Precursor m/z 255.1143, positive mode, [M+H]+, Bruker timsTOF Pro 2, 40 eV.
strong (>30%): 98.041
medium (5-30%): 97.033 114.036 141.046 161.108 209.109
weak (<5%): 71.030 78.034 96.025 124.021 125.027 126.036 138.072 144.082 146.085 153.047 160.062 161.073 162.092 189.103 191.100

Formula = C12H15FN2O3
Smiles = CCC(C)C(NC(=O)c1ccncc1F)C(=O)O
Name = (2S,3S)-2-[(3-fluoropyridin-4-yl)formamido]-3-methylpentanoic acid
